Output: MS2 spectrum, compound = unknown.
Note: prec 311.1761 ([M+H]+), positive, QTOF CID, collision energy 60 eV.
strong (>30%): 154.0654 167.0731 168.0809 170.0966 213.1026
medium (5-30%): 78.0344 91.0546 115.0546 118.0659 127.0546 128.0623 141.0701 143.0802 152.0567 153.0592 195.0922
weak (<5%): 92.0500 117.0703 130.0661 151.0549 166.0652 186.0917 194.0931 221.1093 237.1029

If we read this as [M+H]+, the neutral should be 311.1761 - 1.0073 = 310.1688 Da.
A 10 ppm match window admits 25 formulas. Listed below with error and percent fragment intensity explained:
C10H24FN6O2P +1.9 ppm, 82%
C19H22N2O2 +2.2 ppm, 94%
C9H20F2N8O2 +3.5 ppm, 78%
C11H26N4O4S +4.3 ppm, 62%
C12H19FN8O +7.2 ppm, 67%
C19H22N2O2 (+2.2 ppm, RDBE 10) gives the best fit to the product ions.
Top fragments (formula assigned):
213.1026 C13H13N2O+, loss of C6H10O
170.0966 C12H12N+, loss of C7H11NO2
168.0809 C12H10N+, loss of C7H13NO2
167.0731 C12H9N+, loss of C7H14NO2
154.0654 C11H8N+, loss of C8H15NO2
Suggested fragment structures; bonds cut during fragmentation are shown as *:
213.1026 *NC(=O)c1cncc(-c2cccc(C)c2)c1
170.0966 *c1cncc(-c2cccc(C)c2)c1
168.0809 *c1cncc(-c2cccc(C)c2)c1
167.0731 *c1cncc(-c2cccc(C)c2)c1
What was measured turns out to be COCC(NC(=O)c1cncc(-c2cccc(C)c2)c1)C1CC1, i.e. C19H22N2O2.
